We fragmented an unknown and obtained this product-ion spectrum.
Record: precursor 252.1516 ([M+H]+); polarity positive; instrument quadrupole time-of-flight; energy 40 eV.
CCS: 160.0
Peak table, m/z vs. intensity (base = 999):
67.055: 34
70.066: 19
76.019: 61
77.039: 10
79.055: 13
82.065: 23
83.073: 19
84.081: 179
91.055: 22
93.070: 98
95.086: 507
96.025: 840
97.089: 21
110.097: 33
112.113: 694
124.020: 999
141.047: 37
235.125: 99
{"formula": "C13H18FN3O", "smiles": "CC(N)C1CCCCN1C(=O)c1cncc(F)c1"}
